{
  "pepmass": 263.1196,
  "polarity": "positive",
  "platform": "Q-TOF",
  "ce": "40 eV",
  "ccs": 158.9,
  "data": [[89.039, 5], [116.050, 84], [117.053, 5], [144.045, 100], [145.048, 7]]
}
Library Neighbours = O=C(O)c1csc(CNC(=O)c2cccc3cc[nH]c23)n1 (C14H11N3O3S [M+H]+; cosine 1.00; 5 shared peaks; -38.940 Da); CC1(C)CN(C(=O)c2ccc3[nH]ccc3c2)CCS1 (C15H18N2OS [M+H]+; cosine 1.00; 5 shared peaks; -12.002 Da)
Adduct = [M+H]+
Formula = C14H15FN2O2
Precursor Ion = C14H16FN2O2+
Fragments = 144.045 C6H7FNO2+; 116.050 C5H7FNO+; 89.039 C4H6FO+
Smiles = O=C(c1ccc2cc[nH]c2c1)N1CC(F)CC1CO
